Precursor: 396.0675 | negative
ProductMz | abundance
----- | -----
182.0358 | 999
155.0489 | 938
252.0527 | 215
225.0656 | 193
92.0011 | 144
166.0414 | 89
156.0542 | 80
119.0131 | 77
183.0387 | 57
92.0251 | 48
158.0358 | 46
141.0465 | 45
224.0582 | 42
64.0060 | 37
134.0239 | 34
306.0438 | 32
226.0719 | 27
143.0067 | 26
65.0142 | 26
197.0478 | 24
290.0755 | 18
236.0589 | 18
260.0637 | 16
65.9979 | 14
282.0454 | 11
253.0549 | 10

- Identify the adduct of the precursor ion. [M-H]-
- Formula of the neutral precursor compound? C19H13ClFN5O2
- What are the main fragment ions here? 252.0527 C12H6N5O2-, 224.0582 C11H6N5O-
- Groups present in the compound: amide; benzene ring; pyrazole; pyrimidine; aryl fluoride; aryl chloride
- Deduced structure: O=C(Cc1c(F)cccc1Cl)Nc1ccc(-n2ncc3c(=O)[nH]cnc32)cc1
- Instrument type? Bruker timsTOF Pro 2
- Which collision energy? 60 eV
- Collision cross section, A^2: 193.5
